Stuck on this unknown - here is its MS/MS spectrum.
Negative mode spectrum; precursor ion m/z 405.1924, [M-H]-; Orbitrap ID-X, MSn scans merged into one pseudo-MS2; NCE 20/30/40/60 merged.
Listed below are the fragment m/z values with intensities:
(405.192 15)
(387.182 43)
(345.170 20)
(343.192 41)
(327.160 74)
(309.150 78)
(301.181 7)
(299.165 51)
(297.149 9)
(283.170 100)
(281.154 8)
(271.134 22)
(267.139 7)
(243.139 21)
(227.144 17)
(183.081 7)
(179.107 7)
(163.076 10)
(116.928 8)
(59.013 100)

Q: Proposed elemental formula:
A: C22H30O7
Q: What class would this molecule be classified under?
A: Prenol lipids
Q: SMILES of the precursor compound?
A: C=C1C(=O)C23C(O)C1CCC2C12COC3(O)C(O)C1C(C)(C)CCC2OC(C)=O
Q: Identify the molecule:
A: Lasiokaurin
Q: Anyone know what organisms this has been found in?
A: Isodon longitubus, Isodon rugosus, Isodon rubescens, Isodon serra and 8 more
